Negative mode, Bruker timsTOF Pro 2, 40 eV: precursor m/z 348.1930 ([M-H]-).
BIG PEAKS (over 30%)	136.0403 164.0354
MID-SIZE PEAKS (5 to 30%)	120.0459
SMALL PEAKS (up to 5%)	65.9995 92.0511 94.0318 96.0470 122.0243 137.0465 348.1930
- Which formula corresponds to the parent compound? C18H27N3O4
- What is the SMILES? Cc1cc(O)cc(=O)n1CC(=O)N1CCCC(CN2CCOCC2)C1
- Structure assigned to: 4-hydroxy-6-methyl-1-{2-[(3R)-3-[(morpholin-4-yl)methyl]piperidin-1-yl]-2-oxoethyl}-1,2-dihydropyridin-2-one
